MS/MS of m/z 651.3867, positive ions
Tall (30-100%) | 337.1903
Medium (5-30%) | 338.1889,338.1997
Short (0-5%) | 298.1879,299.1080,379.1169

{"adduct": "[2M+Na]+", "formula": "C19H26N2O2", "precursor_ion": "C38H52N4NaO4+", "instrument": "Bruker timsTOF Pro 2", "collision_energy": "20 eV", "ccs": "258.8"}
